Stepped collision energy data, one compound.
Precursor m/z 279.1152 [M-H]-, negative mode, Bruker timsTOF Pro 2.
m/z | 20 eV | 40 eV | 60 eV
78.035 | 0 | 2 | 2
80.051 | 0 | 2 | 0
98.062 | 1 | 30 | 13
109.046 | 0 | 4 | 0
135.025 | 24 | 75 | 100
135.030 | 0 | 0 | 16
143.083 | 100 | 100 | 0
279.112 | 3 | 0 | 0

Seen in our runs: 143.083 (C6H11N2O2-) tops the low-energy scan, 135.025 (C8H4FO-) tops the high-energy scan.
Annotate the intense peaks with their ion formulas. 143.083 C6H11N2O2-, 135.025 C8H4FO-, 98.062 C5H8NO-. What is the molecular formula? C14H17FN2O3. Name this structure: 1-[2-(3-fluorophenyl)acetyl]-3-hydroxypiperidine-3-carboxamide. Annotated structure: NC(=O)C1(O)CCCN(C(=O)Cc2cccc(F)c2)C1.
